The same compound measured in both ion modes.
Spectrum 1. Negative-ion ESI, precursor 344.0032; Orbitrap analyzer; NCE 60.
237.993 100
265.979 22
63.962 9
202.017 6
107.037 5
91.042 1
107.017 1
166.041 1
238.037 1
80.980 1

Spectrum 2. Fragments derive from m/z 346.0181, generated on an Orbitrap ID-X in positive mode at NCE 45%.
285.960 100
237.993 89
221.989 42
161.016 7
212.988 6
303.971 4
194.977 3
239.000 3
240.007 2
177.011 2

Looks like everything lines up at 345.0105 from 344.0032 as [M-H]-, 345.0108 from 346.0181 as [M+H]+ neutral.
Question: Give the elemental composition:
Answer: C13H13Cl2N3O2S
Question: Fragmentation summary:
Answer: from the [M-H]- precursor, 237.993 C10H6Cl2N3-, 63.962 O2S-
Question: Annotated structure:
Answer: c1ccc(Nc2nc(Cl)ncc2Cl)c(S(=O)(=O)C(C)C)c1
